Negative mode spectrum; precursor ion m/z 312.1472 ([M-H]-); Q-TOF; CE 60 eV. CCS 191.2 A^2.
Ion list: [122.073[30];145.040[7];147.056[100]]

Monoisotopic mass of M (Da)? 313.1539. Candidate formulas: C11H22F3N5S (-1.0 ppm), C13H20FN5O3 (-1.7 ppm), C16H19N5O2 (+1.9 ppm), C8H24ClN9S (-6.1 ppm), C13H23N5O2S (-8.8 ppm); 28 CHNOPSFCl formulas within 10 ppm. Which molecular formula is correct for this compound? C16H19N5O2. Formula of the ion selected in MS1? C16H18N5O2-. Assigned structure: c1c(C)ccc2oc(NCC3CCOC3c3nnc(C)[nH]3)nc12.
